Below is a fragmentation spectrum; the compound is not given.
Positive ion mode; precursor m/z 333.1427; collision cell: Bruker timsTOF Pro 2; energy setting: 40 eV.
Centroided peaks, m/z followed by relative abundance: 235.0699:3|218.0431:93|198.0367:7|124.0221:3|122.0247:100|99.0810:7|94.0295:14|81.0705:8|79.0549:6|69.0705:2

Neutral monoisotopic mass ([M+H]+): 333.1427 - 1.0073 = 332.1354 Da
60 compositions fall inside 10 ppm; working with C15H19F3N2O3 (+1.9 ppm; RDBE 6).
Identify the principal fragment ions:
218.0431 C9H7F3NO2+, loss of C6H13NO
99.0810 C6H11O+, loss of C9H9F3N2O2
81.0705 C6H9+, loss of C9H11F3N2O3
Fragment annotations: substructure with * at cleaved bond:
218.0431 *C(=O)c1cccnc1OC(C)C(F)(F)F
99.0810 *CC1(CCO)CC1
81.0705 *CCC1(C*)CC1
The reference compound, CC(Oc1ncccc1C(=O)NCC1(CCO)CC1)C(F)(F)F, has the formula C15H19F3N2O3.
